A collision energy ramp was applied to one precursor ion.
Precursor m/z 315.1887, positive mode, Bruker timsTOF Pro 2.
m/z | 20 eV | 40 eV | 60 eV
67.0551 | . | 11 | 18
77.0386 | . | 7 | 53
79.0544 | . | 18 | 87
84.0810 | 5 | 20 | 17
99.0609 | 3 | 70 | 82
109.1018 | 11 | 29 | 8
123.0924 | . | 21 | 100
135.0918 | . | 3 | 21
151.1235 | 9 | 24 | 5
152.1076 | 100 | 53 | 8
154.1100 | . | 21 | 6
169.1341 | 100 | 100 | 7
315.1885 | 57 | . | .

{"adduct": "[M+H]+", "fragments": "169.1341 C9H17N2O+; 154.1100 C8H14N2O+; 151.1235 C9H15N2+; 135.0918 C8H11N2+; 109.1018 C8H13+; 99.0609 C6H8F+; 79.0544 C6H7+; 77.0386 C6H5+", "formula": "C16H24F2N2O2", "smiles": "CC(C)(C)C1OCCC1c1noc(C2CCCC(F)(F)C2)n1", "name": "3-[(2S,3R)-2-tert-butyloxolan-3-yl]-5-(3,3-difluorocyclohexyl)-1,2,4-oxadiazole"}
